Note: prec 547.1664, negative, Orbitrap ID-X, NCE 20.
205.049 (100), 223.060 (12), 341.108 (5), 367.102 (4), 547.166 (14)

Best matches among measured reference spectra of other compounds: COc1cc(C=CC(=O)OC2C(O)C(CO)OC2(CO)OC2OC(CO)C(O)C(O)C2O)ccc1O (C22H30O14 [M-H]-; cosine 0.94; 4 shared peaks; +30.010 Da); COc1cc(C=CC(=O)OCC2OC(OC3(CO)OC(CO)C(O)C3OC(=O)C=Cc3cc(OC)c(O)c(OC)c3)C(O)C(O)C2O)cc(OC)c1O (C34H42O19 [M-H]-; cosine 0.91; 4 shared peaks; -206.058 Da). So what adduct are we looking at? [M-H]-. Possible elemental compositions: C28H25F5N2O4 (+0.4 ppm), C23H32O15 (-0.8 ppm), C22H27F3N4O9 (+1.2 ppm); 308 CHNOPSFCl formulas within 5 ppm. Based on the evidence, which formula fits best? C23H32O15. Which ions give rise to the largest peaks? 341.108 C12H21O11-; 223.060 C11H11O5-; 205.049 C11H9O4-. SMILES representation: COc1cc(C=CC(=O)OC2C(O)C(CO)OC2(CO)OC2OC(CO)C(O)C(O)C2O)cc(OC)c1O. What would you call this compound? Sibiricose A6.
